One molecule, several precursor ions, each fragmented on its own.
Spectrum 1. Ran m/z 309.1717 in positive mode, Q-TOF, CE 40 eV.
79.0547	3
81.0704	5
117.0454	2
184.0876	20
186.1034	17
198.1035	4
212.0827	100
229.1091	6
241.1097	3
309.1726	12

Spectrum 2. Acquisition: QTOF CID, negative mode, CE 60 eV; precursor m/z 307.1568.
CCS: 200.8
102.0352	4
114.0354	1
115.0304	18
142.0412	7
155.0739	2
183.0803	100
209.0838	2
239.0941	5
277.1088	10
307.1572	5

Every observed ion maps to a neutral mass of 308.1644 from 309.1717 as [M+H]+, 308.1641 from 307.1568 as [M-H]-.
- Formula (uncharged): C18H20N4O
- Which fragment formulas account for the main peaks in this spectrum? from the [M+H]+ precursor, 229.1091 C12H13N4O+, 212.0827 C12H10N3O+, 186.1034 C11H12N3+, 184.0876 C11H10N3+, 81.0704 C6H9+
- 2D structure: C(=O)(c1ccc(-c2nc(C3CC3)n[nH]2)cc1)N1CC2CCC1C2
